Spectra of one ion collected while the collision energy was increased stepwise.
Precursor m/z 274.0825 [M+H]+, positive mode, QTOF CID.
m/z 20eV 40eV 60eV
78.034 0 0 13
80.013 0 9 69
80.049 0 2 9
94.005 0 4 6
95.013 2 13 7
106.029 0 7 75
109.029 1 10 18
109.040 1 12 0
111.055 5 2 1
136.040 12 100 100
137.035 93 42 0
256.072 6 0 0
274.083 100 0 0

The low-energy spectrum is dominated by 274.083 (C13H12N3O4+), the high-energy spectrum by 136.040 (C7H6NO2+).
Fragments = 137.035 C6H5N2O2+; 136.040 C7H6NO2+; 109.040 C5H5N2O+; 109.029 C6H5O2+; 106.029 C6H4NO+; 80.013 C4H2NO+; 78.034 C5H4N+
Formula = C13H11N3O4
Smiles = Cn1nc(C(=O)Nc2ccc3c(c2)OCO3)ccc1=O
